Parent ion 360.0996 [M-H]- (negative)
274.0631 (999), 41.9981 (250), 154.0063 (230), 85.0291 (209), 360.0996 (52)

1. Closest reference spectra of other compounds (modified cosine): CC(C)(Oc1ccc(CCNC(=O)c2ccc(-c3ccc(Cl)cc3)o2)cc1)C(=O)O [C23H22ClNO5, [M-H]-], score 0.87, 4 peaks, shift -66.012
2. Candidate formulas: C14H29Cl2NOS2 (+0.3 ppm), C20H15N3O4 (+1.7 ppm), C19H20ClNO4 (-3.3 ppm); 49 CHNOPSFCl formulas within 5 ppm
3. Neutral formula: C19H20ClNO4
4. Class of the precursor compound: Benzenoids > Benzene and substituted derivatives > Phenoxyacetic acid derivatives
5. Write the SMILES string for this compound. CC(C)(Oc1ccc(CCNC(=O)c2ccc(Cl)cc2)cc1)C(=O)O
6. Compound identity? bezafibrate
7. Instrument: Orbitrap ID-X
8. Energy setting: merged NCE 20/30/60
